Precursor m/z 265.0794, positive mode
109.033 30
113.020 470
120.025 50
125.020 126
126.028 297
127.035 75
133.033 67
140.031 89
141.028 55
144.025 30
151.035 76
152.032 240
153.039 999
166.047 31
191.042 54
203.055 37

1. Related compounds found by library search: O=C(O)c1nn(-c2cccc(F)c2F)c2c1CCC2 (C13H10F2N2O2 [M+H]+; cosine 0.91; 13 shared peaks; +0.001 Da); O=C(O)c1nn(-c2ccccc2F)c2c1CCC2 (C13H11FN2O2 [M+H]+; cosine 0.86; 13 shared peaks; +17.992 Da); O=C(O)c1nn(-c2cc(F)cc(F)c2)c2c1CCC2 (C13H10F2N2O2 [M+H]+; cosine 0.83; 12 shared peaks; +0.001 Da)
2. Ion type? [M+H]+
3. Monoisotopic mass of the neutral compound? 264.0710
4. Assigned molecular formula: C13H10F2N2O2
5. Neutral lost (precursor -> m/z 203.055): CH4NO2
6. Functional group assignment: carboxylic acid, benzene ring, pyrazole, aryl fluoride
7. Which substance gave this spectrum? 1-(2,4-difluorophenyl)-1H,4H,5H,6H-cyclopenta[c]pyrazole-3-carboxylic acid
8. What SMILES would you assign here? O=C(O)c1nn(-c2ccc(F)cc2F)c2c1CCC2
9. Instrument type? Bruker timsTOF Pro 2
10. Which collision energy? 60 eV
